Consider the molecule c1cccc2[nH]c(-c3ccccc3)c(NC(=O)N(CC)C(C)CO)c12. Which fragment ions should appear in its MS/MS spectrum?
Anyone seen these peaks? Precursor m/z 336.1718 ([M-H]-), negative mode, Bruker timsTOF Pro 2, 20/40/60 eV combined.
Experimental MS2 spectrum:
{"mz": [102.0342, 204.0698, 205.0768, 207.0922, 233.0720, 336.1725],
 "intensity": [18, 3, 32, 17, 80, 100],
 "assignment": ["", "", "C14H9N2-", "C14H11N2-", "C15H9N2O-", "C20H22N3O2-"]}
